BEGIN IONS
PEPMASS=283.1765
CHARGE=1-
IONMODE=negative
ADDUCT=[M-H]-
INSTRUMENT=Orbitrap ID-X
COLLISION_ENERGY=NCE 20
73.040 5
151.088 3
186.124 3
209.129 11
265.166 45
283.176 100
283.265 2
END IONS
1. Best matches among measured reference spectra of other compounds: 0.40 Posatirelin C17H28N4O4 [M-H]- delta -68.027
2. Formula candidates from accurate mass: C8H25ClN8O (-0.7 ppm), C13H24N4O3 (-3.7 ppm), C11H23F3N4O (+4.9 ppm); 5 CHNOPSFCl formulas within 5 ppm
3. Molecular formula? C13H24N4O3
4. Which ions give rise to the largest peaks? 265.166 C13H21N4O2-; 209.129 C11H17N2O2-; 151.088 C8H11N2O-; 73.040 C2H5N2O-
5. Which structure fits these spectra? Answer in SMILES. CC(C)CC(NC(=O)C1CCCN1)C(=O)NCC(N)=O
6. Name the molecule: Melanostatin
7. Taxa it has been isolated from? Streptomyces clavifer
